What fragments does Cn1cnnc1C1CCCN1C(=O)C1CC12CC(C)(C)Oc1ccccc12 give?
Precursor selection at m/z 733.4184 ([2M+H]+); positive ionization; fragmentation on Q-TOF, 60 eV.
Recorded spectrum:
S (above 30% of base peak): 84.0567 [C3H6N3+],153.1143 [C7H13N4+],215.1079 [C14H15O2+],367.2141 [C21H27N4O2+]
M (5-30%): 70.0669 [C4H8N+],159.0447 [C10H7O2+],187.1128 [C13H15O+],197.0962 [C14H13O+],266.1550 [C18H20NO+],284.1661 [C18H22NO2+],349.2010 [C21H25N4O+]
W (below 5%): 124.0749 [C7H10NO+],179.0859 [C14H11+]
Ion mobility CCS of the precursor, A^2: 254.3
